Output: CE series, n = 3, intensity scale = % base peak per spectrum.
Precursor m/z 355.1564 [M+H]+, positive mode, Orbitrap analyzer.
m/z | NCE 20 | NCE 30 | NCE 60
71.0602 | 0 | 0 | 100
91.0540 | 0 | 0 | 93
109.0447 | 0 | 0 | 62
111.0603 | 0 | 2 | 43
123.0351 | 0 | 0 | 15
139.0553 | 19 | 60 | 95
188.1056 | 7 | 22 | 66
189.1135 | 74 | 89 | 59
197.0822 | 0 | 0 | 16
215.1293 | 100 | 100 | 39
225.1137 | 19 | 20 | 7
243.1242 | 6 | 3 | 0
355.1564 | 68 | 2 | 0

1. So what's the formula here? C19H19FN4O2
2. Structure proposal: CCc1nc(-c2ccccc2NC(=O)C(C)Oc2ccccc2F)n[nH]1
